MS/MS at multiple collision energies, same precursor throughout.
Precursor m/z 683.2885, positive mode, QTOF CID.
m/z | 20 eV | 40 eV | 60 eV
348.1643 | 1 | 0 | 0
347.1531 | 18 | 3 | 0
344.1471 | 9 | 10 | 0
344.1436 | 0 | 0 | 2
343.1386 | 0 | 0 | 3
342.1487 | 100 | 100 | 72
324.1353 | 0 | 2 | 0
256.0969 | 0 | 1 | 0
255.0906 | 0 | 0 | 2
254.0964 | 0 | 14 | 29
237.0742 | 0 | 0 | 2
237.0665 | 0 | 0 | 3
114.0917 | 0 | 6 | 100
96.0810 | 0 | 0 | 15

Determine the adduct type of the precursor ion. [2M+H]+. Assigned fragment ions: 114.0917 C6H12NO+; 96.0810 C6H10N+. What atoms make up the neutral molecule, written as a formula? C15H23N3O4S. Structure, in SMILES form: Cc1cc(S(N)(=O)=O)cc(NC(=O)CN2CCC(O)CC2)c1C.
